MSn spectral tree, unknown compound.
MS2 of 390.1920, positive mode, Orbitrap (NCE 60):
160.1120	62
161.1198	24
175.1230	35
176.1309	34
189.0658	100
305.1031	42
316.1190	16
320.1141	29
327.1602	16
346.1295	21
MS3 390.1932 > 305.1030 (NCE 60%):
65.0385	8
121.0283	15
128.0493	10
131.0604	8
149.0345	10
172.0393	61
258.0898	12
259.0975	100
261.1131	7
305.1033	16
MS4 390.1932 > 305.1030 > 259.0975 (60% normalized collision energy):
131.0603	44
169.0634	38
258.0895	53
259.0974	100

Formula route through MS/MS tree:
C22H24N5O2+ -(C5H11N)-> C17H13N4O2+ -(CH2O2)-> C16H11N4+
{"adduct": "[M+H]+", "formula": "C22H23N5O2", "smiles": "O=C(O)c1cccc(Nc2ccnc(Nc3ccc(N4CCCCC4)cc3)n2)c1"}
